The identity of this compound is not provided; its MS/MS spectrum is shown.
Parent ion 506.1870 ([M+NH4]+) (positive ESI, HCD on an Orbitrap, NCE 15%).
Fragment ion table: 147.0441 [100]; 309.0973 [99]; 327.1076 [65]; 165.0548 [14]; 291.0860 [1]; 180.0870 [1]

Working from [M+NH4]+: M = 506.1870 - 18.0338 = 488.1532 Da.
Entry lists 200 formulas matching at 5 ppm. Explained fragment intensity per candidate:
C21H19F3N8O3 -0.1 ppm, 100%
C16H25N8O8P -0.2 ppm, 100%
C19H21F5N8S +0.3 ppm, 100%
C21H28O13 +0.4 ppm, 100%
Fragment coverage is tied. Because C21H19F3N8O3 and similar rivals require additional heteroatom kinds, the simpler C21H28O13 is chosen (+0.4 ppm; RDBE 8).
Reading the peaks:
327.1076 C15H19O8+, loss of C6H13NO5
309.0973 C15H17O7+, loss of C6H15NO6
165.0548 C9H9O3+, loss of C12H23NO10
147.0441 C9H7O2+, loss of C12H25NO11; coumaroyl acylium
Ontology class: Phenylpropanoids and polyketides > Cinnamic acids and derivatives > Hydroxycinnamic acids and derivatives
Result: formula C21H28O13, SMILES O=C(C=Cc1ccc(O)cc1)OCC1OC(OC2(CO)OC(CO)C(O)C2O)C(O)C(O)C1O
